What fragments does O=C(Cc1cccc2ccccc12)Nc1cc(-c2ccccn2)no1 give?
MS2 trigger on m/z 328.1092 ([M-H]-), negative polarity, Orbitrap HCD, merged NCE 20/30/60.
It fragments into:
141.070 (1.00)
160.051 (0.03)
166.065 (0.12)
224.071 (0.07)
328.109 (0.86)
